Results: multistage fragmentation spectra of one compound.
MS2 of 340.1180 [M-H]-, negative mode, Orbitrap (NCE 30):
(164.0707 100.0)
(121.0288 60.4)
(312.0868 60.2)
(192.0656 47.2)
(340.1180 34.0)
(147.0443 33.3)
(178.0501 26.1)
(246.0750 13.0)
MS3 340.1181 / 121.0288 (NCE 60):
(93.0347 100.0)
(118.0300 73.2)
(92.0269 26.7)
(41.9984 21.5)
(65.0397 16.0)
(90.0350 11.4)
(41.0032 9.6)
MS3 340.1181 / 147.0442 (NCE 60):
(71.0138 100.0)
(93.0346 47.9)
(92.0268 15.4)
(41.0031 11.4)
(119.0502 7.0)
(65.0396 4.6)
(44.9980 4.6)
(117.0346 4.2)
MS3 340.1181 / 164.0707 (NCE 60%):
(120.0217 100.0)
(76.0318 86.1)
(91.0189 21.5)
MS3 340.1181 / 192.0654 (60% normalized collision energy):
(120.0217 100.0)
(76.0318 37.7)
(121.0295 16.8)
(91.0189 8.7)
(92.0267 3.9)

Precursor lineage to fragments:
C19H18NO5-, minus C12H13NO3 gives C7H5O2-
C19H18NO5-, minus C10H11NO3 gives C9H7O2-
C19H18NO5-, minus C10H8O3 gives C9H10NO2-
C19H18NO5-, minus C9H8O2 gives C10H10NO3-
Question: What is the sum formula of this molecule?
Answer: C19H19NO5
Question: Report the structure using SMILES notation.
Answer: COC(=O)c1ccc(C(=O)NCC2(O)CCOc3ccccc32)cc1
